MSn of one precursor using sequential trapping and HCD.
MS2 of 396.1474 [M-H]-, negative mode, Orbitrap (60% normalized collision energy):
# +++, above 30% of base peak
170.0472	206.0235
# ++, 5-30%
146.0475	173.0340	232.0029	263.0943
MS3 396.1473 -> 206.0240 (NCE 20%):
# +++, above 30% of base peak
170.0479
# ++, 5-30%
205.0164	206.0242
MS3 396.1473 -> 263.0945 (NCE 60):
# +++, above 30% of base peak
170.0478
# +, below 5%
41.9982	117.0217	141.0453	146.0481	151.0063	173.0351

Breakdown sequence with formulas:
C22H23ClN3O2- -(C8H7NO)-> C14H16ClN2O-
Proposed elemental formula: C22H24ClN3O2. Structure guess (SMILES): Cc1cccc(NC(=O)CCc2nc3cc(Cl)ccc3n(CC(C)C)c2=O)c1.
